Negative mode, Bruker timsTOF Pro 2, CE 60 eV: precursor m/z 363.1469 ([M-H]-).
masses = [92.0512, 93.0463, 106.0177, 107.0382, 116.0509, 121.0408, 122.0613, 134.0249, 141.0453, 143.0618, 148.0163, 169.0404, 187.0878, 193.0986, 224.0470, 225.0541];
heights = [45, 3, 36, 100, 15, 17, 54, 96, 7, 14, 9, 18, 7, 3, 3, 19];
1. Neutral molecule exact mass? 364.1535
2. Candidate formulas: C14H25ClF4N2O2 (+0.3 ppm), C20H20N4O3 (+1.7 ppm), C14H24F4O6 (+9.0 ppm); 82 CHNOPSFCl formulas within 10 ppm
3. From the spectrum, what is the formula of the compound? C20H20N4O3
4. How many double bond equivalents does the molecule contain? 13
5. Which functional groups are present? amide, methoxy, benzene ring, pyrazole
6. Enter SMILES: COc1cccc(NC(=O)CN(C)C(=O)c2cnn(-c3ccccc3)c2)c1
